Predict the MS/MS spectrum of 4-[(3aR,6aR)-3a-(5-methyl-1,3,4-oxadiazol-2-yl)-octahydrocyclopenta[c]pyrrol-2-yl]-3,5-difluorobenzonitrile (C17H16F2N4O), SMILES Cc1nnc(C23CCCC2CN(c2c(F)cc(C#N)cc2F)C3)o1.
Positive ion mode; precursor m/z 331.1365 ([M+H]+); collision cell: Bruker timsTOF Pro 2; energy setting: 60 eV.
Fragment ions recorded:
{77.0388, 154} = C6H5+;
{79.0543, 500} = C6H7+;
{81.0700, 999} = C6H9+;
{85.0400, 61} = C3H5N2O+;
{91.0545, 49} = C7H7+;
{95.0610, 81};
{100.0186, 43} = C7H2N+;
{109.0653, 566};
{111.0559, 188} = C5H7N2O+;
{120.0249, 83} = C7H3FN+;
{137.0720, 65} = C7H9N2O+;
{165.0265, 121} = C8H3F2N2+;
{165.1029, 109} = C9H13N2O+;
{167.0421, 237} = C8H5F2N2+;
{173.0261, 42};
{217.0579, 46} = C12H7F2N2+
CCS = 174.7
